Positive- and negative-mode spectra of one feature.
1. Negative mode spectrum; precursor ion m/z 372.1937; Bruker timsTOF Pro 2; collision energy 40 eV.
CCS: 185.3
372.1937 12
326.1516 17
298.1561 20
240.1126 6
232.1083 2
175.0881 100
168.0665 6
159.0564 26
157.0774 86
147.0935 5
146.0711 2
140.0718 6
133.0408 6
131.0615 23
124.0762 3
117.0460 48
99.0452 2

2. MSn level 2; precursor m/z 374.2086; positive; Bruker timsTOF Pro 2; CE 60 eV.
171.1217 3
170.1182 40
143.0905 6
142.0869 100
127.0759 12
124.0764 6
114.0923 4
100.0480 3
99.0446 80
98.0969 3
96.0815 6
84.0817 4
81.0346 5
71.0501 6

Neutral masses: 373.2010 from 372.1937 as [M-H]-; 373.2013 from 374.2086 as [M+H]+.
1. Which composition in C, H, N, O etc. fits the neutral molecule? C20H27N3O4
2. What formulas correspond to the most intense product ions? from the [M+H]+ precursor, 170.1182 C9H16NO2+, 142.0869 C7H12NO2+, 127.0759 C7H11O2+, 99.0446 C5H7O2+, 96.0815 C6H10N+
3. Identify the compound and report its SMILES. CCOC(=O)C1CCCN(CC(=O)N2c3ccccc3NC(=O)C2(C)C)C1
